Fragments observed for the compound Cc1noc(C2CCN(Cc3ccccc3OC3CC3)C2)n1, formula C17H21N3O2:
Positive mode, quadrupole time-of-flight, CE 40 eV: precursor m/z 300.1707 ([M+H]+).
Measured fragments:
91.0549 999 C7H7+
107.0498 424 C7H7O+
132.0578 304 C7H6N3+
119.0861 239 C9H11+
147.0810 231 C10H11O+
117.0705 72 C9H9+
105.0704 70 C8H9+
128.0624 66 C10H8+
129.0701 64 C10H9+
131.0496 51 C9H7O+
77.0394 42 C6H5+
109.0290 41
